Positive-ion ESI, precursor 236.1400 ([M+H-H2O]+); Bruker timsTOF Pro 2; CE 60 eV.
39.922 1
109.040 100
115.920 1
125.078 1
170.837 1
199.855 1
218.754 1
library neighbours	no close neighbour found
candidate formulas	C12H19N3O3 (+2.6 ppm), C11H24ClNO3 (-4.7 ppm), C7H20ClN7O (+5.9 ppm); 9 CHNOPSFCl formulas within 10 ppm
formula	C12H19N3O3
smiles	CCC(CC)(CNC(=O)c1cc(C)[nH]n1)C(=O)O
name	2-ethyl-2-{[(5-methyl-1H-pyrazol-3-yl)formamido]methyl}butanoic acid
